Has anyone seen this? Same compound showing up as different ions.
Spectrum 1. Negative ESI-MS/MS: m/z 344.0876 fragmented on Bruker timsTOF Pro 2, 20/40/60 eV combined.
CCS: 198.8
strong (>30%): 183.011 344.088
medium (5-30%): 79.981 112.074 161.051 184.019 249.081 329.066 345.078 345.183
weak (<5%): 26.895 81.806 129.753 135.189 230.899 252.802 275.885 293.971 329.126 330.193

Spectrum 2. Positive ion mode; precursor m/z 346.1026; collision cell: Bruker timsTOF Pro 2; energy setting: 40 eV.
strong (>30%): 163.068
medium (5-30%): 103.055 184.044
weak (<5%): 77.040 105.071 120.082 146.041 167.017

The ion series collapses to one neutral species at 345.0949 from 344.0876 as [M-H]-; 345.0953 from 346.1026 as [M+H]+.
1. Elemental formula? C17H16FN3O2S
2. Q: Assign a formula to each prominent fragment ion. from the [M+H]+ precursor, 184.044 C8H10NO2S+, 163.068 C9H8FN2+
3. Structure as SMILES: CC(Nc1ccnc2cc(F)ccc12)c1cccc(S(N)(=O)=O)c1
